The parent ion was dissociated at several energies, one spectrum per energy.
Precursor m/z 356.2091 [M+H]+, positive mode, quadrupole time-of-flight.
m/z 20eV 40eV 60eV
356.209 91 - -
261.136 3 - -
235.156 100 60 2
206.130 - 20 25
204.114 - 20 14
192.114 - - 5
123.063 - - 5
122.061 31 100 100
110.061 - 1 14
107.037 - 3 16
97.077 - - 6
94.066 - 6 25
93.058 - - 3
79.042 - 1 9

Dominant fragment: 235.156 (C12H19N4O+) at low energy, 122.061 (C7H8NO+) at high energy.
Determine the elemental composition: C19H25N5O2. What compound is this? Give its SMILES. CCc1[nH]ccc1C(=O)N1CCC(c2cc(O)nc(N3CCCC3)n2)C1.
